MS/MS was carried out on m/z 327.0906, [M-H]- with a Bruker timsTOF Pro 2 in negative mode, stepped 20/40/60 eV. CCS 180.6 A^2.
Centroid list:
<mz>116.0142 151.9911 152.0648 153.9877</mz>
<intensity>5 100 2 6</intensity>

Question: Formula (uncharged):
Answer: C18H17ClN2O2
Question: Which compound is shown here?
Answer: 2-(2-chloro-4-cyanophenoxy)-N-(2,4,6-trimethylphenyl)acetamide
Question: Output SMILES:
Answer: c1(C)cc(C)cc(C)c1NC(=O)COc1ccc(C#N)cc1Cl
